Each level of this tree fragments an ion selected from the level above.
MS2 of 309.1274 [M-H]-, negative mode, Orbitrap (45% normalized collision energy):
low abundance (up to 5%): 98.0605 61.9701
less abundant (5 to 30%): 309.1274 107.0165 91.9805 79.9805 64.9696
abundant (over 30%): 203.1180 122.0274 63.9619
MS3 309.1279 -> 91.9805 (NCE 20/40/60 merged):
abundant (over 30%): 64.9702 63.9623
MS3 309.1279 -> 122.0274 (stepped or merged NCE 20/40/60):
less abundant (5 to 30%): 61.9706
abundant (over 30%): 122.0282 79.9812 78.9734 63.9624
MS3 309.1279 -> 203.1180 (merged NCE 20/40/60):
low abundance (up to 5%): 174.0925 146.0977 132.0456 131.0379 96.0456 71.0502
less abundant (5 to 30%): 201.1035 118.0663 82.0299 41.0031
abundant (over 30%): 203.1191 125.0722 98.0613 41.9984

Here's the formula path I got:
C15H21N2O3S- -(C14H19NO)-> CH2NO2S-
C15H21N2O3S- -(C12H13NO)-> C3H8NO2S-
C15H21N2O3S- -(C3H6O2S)-> C12H15N2O-
formula: C15H22N2O3S
smiles: CCCS(=O)(=O)NCC1CC(=O)N(Cc2ccccc2)C1
